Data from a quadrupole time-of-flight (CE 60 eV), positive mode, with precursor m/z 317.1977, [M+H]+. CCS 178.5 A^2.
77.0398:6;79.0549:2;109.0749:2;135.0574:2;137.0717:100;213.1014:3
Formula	C17H24N4O2
Rdbe	8
Groups	amide, methoxy, pyridine, pyrazole
Name	N-[(4-methoxy-3,5-dimethylpyridin-2-yl)methyl]-N,1,3,5-tetramethyl-1H-pyrazole-4-carboxamide
Smiles	COc1c(C)cnc(CN(C)C(=O)c2c(C)nn(C)c2C)c1C
